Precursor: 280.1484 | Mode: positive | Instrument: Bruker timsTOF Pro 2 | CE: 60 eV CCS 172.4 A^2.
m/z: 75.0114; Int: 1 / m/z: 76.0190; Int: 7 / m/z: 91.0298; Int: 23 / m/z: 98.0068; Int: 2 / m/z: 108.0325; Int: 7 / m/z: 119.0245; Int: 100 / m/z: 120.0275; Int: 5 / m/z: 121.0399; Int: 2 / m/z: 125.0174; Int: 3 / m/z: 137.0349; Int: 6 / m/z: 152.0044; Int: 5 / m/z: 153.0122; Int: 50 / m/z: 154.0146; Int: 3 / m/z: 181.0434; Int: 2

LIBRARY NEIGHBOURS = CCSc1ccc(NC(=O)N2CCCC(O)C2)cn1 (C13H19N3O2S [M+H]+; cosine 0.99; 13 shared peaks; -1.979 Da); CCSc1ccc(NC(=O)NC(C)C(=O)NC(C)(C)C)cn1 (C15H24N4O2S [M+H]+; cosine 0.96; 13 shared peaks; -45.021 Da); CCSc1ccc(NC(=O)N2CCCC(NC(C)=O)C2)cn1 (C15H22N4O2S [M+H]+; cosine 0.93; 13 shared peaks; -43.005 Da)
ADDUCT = [M+H]+
FORMULA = C14H21N3OS
PRECURSOR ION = C14H22N3OS+
FRAGMENTS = 153.0122 C6H5N2OS+; 152.0044 C6H4N2OS+; 125.0174 C5H5N2S+; 119.0245 C6H3N2O+; 91.0298 C5H3N2+; 76.0190 C5H2N+
RDBE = 6
SMILES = CCSc1ccc(NC(=O)N2CCCCCC2)cn1
